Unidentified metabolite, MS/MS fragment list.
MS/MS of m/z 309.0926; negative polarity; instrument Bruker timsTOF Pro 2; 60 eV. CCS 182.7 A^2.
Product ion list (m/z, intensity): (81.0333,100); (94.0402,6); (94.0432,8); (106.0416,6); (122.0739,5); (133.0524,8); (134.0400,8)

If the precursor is [M-H]-, then M = 309.0926 + 1.0073 = 310.0999 Da.
56 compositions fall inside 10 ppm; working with C14H16ClFN4O (+0.7 ppm; RDBE 8).
Fragment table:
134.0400 C8H5FN-, loss of C6H10ClN3O
133.0524 C6H5N4-, loss of C8H10ClFO
106.0416 C5H4N3-, loss of C9H11ClFNO
94.0402 C4H4N3-, loss of C10H11ClFNO
81.0333 C5H5O-, loss of C9H10ClFN4
Substructures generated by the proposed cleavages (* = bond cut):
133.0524 *C1CC(c2ncn[nH]2)N(*)C1
94.0402 *CC(*)c1ncn[nH]1
So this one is 5-[(2S,4R)-1-[(2-chloro-5-fluorophenyl)methyl]-4-methoxypyrrolidin-2-yl]-1H-1,2,4-triazole, C14H16ClFN4O, with SMILES COC1CC(c2ncn[nH]2)N(Cc2cc(F)ccc2Cl)C1.
